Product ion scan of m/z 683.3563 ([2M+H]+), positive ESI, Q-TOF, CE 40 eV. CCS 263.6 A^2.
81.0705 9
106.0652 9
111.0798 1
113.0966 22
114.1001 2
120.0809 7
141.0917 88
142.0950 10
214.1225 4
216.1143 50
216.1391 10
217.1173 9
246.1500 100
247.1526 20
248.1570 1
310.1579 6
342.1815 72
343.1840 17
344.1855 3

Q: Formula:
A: C19H23N3O3
Q: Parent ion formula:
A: C38H47N6O6+
Q: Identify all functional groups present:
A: amide; methoxy; benzene ring; pyrimidine
Q: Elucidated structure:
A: c1(Cn2cccnc2=O)cccc(NC(=O)C2(CCOC)CCC2)c1
